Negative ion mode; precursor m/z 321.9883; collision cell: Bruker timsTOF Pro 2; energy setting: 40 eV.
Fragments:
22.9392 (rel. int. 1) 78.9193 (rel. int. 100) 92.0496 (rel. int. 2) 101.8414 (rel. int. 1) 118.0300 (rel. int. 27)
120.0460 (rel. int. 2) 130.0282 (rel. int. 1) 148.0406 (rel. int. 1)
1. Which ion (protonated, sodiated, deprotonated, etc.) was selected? [M-H]-
2. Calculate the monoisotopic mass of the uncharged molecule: 322.9957
3. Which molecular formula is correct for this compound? C14H11BrFNO2
4. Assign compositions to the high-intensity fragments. 118.0300 C7H4NO-, 78.9193 Br-
5. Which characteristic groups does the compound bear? amide; alcohol; benzene ring; aryl fluoride; aryl bromide
6. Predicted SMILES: O=C(Nc1cccc(CO)c1)c1c(F)cccc1Br
